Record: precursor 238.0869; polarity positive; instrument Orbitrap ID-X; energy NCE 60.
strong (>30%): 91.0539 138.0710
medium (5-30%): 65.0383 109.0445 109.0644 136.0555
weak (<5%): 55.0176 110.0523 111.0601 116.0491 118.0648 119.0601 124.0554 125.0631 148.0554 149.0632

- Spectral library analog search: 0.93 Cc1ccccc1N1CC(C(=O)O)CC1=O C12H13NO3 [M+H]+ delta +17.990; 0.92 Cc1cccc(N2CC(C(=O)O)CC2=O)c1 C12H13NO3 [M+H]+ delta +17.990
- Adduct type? [M+H]+
- Which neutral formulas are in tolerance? C10H14F3NS (-1.2 ppm), C12H12FNO3 (-2.1 ppm), C15H11NO2 (+2.7 ppm), C7H12F5NO2 (+3.4 ppm); 8 CHNOPSFCl formulas within 5 ppm
- Predicted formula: C12H12FNO3
- Composition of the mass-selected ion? C12H13FNO3+
- Motif-indicating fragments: 109.0445 = fluorobenzyl
- Any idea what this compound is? 1-(2-fluoro-4-methylphenyl)-5-oxopyrrolidine-3-carboxylic acid
- Write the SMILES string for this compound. Cc1ccc(N2CC(C(=O)O)CC2=O)c(F)c1
